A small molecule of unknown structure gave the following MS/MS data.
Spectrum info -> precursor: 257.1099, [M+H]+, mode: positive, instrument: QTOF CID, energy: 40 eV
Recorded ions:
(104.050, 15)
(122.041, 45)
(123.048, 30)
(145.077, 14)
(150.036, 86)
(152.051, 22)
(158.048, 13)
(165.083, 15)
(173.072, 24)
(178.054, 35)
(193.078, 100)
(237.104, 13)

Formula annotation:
C12H14F2N2O2
Which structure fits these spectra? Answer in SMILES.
c1cc(C(C)(F)F)ncc1C(=O)NC1CC(O)C1
